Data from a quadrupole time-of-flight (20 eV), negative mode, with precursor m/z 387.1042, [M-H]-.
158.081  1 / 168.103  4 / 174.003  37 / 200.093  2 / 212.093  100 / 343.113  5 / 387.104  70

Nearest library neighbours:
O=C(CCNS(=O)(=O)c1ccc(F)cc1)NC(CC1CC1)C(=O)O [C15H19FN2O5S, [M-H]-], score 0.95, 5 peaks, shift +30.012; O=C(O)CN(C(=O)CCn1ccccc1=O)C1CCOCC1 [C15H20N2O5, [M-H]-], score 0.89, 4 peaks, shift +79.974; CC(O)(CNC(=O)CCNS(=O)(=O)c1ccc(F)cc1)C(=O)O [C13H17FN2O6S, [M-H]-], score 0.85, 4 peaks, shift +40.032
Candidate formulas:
C16H21FN2O6S (+2.7 ppm), C10H21ClF4N4O5 (-5.6 ppm), C17H26ClN2O2PS (-6.8 ppm); 155 CHNOPSFCl formulas within 10 ppm
Composition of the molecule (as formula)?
C16H21FN2O6S
Elemental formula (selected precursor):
C16H20FN2O6S-
Title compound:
2-[3-(4-fluorobenzenesulfonamido)propanamido]-2-(oxan-3-yl)acetic acid
Molecular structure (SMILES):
O=C(CCNS(=O)(=O)c1ccc(F)cc1)NC(C(=O)O)C1CCCOC1
